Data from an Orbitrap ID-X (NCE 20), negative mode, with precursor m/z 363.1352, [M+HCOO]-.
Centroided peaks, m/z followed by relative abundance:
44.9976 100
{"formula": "C20H18N2O2", "smiles": "OC(COc1ccccn1)Cn1c2ccccc2c2ccccc21"}
